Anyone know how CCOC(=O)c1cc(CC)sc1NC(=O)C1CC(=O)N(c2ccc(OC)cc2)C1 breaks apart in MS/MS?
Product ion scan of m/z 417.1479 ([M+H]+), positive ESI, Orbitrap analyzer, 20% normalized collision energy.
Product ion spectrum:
136.0753 = 100 = C8H10NO+
236.0376 = 13 = C11H10NO3S+
282.0797 = 4 = C13H16NO4S+
371.1058 = 14 = C19H19N2O4S+
417.1472 = 14 = C21H25N2O5S+
